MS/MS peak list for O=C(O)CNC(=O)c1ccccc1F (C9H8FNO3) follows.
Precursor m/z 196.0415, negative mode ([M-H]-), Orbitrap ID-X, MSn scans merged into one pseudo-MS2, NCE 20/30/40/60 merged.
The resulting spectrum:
strong (>30%): 75.0236 [C6H3-] 93.0344 95.0297 [C6H4F-] 132.0451 [C8H6NO-] 152.0510 [C8H7FNO-] 196.0407 [C9H7FNO3-]
medium (5-30%): 41.9982 [CNO-] 92.0503 [C6H6N-] 102.0345 [C7H4N-] 176.0346 [C9H6NO3-]
weak (<5%): 65.0395 100.0035 [C3H2NO3-] 104.0501 [C7H6N-] 120.0251 [C7H3FN-] 125.0403 [C7H6FO-] 139.0195 148.0398 [C8H6NO2-] 150.0353 [C8H5FNO-]
